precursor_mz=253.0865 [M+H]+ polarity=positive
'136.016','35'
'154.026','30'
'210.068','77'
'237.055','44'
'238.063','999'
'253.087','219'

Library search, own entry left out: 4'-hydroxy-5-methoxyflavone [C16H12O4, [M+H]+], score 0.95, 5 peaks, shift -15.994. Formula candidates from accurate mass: C11H15F3OS (-1.4 ppm), C16H12O3 (+2.3 ppm), C14H14F2S (+3.2 ppm), C6H13FN6O2S (-5.0 ppm); 13 CHNOPSFCl formulas within 5 ppm. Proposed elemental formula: C16H12O3. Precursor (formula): C16H13O3+. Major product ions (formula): 238.063 C15H10O3+; 237.055 C15H9O3+; 210.068 C14H10O2+. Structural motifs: methoxy; benzene ring. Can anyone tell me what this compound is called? 5-Methoxyflavone. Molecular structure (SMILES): c1ccc2oc(-c3ccccc3)cc(=O)c2c1OC. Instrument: Orbitrap ID-X. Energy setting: NCE 45%.
